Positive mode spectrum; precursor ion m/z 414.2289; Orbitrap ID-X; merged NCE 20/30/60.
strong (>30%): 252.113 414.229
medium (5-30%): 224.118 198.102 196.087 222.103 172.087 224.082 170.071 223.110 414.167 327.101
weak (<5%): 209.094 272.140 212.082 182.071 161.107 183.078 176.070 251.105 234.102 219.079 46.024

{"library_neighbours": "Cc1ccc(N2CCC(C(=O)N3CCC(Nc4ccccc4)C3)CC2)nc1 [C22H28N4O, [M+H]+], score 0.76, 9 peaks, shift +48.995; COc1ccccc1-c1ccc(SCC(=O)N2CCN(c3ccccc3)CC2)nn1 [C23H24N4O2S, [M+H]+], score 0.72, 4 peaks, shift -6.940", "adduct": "[M+H]+", "candidate_formulas": "C25H27N5O (+0.2 ppm), C17H37ClN3O4P (+1.5 ppm), C16H36ClN5O3S (-2.7 ppm), C24H32ClN3O (-4.3 ppm), C21H35NO5S (-4.8 ppm); 34 CHNOPSFCl formulas within 5 ppm", "formula": "C25H27N5O", "precursor_ion": "C25H28N5O+", "fragments": "252.113 C15H14N3O+; 224.118 C14H14N3+; 224.082 C13H10N3O+; 222.103 C14H12N3+; 209.094 C13H11N3+; 198.102 C12H12N3+; 196.087 C12H10N3+; 170.071 C10H8N3+", "name": "2-[3-(4-PHENYLPIPERAZINE-1-CARBONYL)PHENYL]-3-(PYRROLIDIN-1-YL)PYRAZINE", "smiles": "O=C(c1cccc(-c2nccnc2N2CCCC2)c1)N1CCN(c2ccccc2)CC1"}
